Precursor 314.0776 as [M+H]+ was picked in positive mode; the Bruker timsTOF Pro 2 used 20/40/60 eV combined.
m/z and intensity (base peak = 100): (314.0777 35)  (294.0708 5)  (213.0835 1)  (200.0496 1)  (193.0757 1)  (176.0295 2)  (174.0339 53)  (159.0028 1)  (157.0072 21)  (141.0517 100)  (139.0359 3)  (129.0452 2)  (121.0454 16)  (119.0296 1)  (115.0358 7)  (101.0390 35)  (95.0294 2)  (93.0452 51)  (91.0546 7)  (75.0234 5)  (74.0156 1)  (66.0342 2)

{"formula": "C13H13F2N3O2S", "smiles": "CC(Nc1ncccc1S(N)(=O)=O)c1ccc(F)c(F)c1"}
